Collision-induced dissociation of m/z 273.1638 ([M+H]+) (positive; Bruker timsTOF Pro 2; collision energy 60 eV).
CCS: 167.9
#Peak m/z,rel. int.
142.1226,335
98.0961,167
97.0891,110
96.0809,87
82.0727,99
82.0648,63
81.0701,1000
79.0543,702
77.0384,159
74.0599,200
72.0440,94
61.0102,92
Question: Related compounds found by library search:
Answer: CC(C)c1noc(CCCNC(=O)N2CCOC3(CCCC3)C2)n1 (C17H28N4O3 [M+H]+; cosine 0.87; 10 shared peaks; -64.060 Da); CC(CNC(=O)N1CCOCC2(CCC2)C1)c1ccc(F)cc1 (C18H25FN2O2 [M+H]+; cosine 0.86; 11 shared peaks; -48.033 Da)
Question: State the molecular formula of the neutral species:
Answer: C13H24N2O2S
Question: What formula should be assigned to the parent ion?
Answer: C13H25N2O2S+
Question: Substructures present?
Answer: amide; primary amine; thioether; morpholine
Question: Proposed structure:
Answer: C(N)(CCSC)C(=O)N1CCOC2(CCCC2)C1
Question: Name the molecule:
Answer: (2S)-2-amino-4-(methylsulfanyl)-1-{6-oxa-9-azaspiro[4.5]decan-9-yl}butan-1-one
